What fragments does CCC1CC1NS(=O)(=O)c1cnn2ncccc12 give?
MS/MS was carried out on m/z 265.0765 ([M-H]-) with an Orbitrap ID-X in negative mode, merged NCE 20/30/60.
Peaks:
productMz <- c(50.003, 64.019, 64.970, 88.019, 89.027, 90.034, 91.030, 118.041, 182.002, 208.005, 238.065, 265.076)
intensity <- c(4, 8, 4, 4, 6, 5, 3, 100, 9, 10, 6, 70)
